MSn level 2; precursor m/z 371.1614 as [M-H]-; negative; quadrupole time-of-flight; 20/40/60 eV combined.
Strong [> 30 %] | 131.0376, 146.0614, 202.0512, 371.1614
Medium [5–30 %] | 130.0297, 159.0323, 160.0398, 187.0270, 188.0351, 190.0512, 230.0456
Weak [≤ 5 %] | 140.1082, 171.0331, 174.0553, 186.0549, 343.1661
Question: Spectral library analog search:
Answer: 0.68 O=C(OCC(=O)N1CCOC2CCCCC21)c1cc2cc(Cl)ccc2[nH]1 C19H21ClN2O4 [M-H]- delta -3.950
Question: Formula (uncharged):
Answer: C20H24N2O5
Question: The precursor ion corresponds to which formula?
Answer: C20H23N2O5-
Question: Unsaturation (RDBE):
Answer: 10
Question: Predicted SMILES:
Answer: COc1ccc2cc(C(=O)OCC(=O)N3CCOC4CCCCC43)[nH]c2c1
